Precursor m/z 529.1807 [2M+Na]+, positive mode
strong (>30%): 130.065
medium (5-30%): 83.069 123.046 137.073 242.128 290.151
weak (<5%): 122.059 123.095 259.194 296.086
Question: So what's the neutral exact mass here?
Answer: 253.0950
Question: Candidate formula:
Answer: C12H15NO5
Question: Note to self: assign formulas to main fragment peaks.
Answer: 130.065 C9H8N+, 122.059 C7H8NO+
Question: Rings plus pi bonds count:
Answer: 6
Question: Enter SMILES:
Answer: Cc1cc(C(=O)N2CCOC(C(=O)O)C2)c(C)o1
Question: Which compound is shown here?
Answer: 4-(2,5-dimethylfuran-3-carbonyl)morpholine-2-carboxylic acid
Question: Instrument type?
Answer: Bruker timsTOF Pro 2
Question: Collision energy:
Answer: 60 eV
Question: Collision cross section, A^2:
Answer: 223.3
